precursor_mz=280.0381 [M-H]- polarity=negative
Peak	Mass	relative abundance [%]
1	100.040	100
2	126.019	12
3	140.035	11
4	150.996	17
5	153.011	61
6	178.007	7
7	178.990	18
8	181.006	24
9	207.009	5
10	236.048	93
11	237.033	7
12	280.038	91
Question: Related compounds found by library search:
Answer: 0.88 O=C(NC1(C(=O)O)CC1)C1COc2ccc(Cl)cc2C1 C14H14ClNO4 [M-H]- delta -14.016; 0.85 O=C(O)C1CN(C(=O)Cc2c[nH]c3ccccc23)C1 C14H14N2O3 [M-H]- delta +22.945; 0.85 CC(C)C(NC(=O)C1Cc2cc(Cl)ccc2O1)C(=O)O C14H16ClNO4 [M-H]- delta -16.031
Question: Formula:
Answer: C13H12ClNO4
Question: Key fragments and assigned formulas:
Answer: 236.048 C12H11ClNO2-; 181.006 C9H6ClO2-; 178.990 C9H4ClO2-; 153.011 C8H6ClO-; 100.040 C4H6NO2-
Question: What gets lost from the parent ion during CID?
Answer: CO2 (carbon dioxide) to 236.048
Question: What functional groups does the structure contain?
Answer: carboxylic acid, amide, benzene ring, aryl chloride
Question: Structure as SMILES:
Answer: O=C(NC1(C(=O)O)CC1)C1Cc2cc(Cl)ccc2O1
Question: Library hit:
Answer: 1-(5-chloro-2,3-dihydro-1-benzofuran-2-amido)cyclopropane-1-carboxylic acid
Question: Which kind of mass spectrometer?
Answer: Bruker timsTOF Pro 2
Question: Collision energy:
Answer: 20 eV
Question: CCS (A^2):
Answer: 231.3
